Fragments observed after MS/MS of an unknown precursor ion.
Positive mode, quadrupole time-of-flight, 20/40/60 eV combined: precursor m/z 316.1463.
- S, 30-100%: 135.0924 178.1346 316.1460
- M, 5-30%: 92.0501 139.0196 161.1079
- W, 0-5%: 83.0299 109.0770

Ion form [M+H]+; neutral M computed as 316.1463 - 1.0073 = 315.1390.
Of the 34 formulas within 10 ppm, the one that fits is C17H18FN3O2 (+2.3 ppm, RDBE 10).
The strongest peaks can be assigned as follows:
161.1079 C10H13N2+, loss of C7H6FNO2
139.0196 C7H4FO2+, loss of C10H15N3
Which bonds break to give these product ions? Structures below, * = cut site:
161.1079 *CCN(CC*)c1cc(C)ccn1
139.0196 *C(=O)c1c(O)cccc1F
Top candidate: 3-fluoro-2-[4-(4-methylpyridin-2-yl)piperazine-1-carbonyl]phenol, C17H18FN3O2, SMILES Cc1ccnc(N2CCN(C(=O)c3c(O)cccc3F)CC2)c1
